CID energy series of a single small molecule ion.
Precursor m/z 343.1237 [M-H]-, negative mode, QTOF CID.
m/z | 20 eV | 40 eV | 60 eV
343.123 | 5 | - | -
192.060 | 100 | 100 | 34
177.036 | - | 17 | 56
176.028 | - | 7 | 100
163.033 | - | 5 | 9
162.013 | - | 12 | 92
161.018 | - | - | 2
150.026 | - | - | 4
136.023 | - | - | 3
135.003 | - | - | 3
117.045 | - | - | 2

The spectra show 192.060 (C9H10N3S-) as the strongest signal at low energy, with 176.028 (C8H6N3S-) taking its place at high energy.
Q: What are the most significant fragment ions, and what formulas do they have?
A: 192.060 C9H10N3S-, 176.028 C8H6N3S-, 162.013 C7H4N3S-
Q: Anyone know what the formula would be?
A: C17H20N4O2S
Q: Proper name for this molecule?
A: 5-[({6-ethylthieno[2,3-d]pyrimidin-4-yl}(methyl)amino)methyl]-3-methoxy-2-methyl-1,4-dihydropyridin-4-one
Q: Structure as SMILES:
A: CCc1cc2c(N(C)Cc3c[nH]c(C)c(OC)c3=O)ncnc2s1
